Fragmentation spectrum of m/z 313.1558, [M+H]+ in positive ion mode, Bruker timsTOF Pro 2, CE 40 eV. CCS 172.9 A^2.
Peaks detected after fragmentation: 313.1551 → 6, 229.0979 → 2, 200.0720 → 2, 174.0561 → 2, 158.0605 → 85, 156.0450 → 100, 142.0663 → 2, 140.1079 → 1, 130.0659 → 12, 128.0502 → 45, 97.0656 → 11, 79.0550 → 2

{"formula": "C18H20N2O3", "smiles": "O=C(c1cnc2ccccc2c1)N1CCOC2(CCCOC2)C1"}
